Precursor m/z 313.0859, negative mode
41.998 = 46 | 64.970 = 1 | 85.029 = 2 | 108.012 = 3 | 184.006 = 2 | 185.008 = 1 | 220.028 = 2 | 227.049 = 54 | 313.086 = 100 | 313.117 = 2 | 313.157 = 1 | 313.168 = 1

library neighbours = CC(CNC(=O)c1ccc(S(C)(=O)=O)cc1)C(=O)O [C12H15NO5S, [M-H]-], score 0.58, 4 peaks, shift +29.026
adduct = [M-H]-
candidate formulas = C7H16F5N4O2P (+0.2 ppm), C13H18N2O5S (-1.5 ppm), C11H12F2N6O3 (-2.3 ppm); 31 CHNOPSFCl formulas within 5 ppm
formula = C13H18N2O5S
rdbe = 6
groups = carboxylic acid; amide; sulfonamide; benzene ring
smiles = CC(CNC(=O)c1cccc(S(=O)(=O)N(C)C)c1)C(=O)O
instrument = Orbitrap ID-X
collision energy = merged NCE 20/30/60
